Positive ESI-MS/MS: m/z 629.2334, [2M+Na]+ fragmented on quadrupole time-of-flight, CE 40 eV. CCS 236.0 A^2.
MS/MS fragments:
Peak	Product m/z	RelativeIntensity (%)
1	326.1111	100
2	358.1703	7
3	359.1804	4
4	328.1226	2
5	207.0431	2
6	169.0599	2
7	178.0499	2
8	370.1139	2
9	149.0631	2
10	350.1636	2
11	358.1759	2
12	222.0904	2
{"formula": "C15H17N3O4", "precursor_ion": "C30H34N6NaO8+", "fragments": "326.1111 C15H17N3NaO4+", "smiles": "COc1cccc(C2CC(O)CN2C(=O)c2noc(C)n2)c1"}
